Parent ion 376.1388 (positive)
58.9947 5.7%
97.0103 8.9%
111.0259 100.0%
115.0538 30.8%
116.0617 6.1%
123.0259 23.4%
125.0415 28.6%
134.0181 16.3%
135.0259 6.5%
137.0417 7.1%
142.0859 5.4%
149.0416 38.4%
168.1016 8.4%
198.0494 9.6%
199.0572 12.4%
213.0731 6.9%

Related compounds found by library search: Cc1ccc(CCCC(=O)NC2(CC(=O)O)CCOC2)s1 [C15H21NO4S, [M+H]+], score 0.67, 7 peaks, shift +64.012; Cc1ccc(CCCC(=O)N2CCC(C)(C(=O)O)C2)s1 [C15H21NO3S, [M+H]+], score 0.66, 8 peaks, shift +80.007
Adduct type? [M+H]+
Mass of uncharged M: 375.1327
Elemental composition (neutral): C20H25NO2S2
Can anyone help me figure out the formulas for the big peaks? 213.0731 C14H13S+, 149.0416 C9H9S+, 137.0417 C8H9S+, 135.0259 C8H7S+, 134.0181 C8H6S+, 125.0415 C7H9S+, 123.0259 C7H7S+, 97.0103 C5H5S+
Likely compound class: Piperidinecarboxylic acids and derivatives
Resolved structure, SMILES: Cc1ccsc1C(=CCCN1CCCC(C(=O)O)C1)c1sccc1C
Proper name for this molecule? tiagabine
Instrument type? Orbitrap ID-X
Which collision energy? NCE 60
